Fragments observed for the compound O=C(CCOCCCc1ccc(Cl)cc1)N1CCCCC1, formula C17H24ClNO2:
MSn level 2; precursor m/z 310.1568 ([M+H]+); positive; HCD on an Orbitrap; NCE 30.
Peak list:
strong (>30%): 86.0961 [C5H12N+] 140.1066 [C8H14NO+]
medium (5-30%): 112.0754 [C6H10NO+] 125.0149 [C7H6Cl+] 310.1567 [C17H25ClNO2+]
weak (<5%): 91.0539 [C7H7+] 158.1172 [C8H16NO2+]
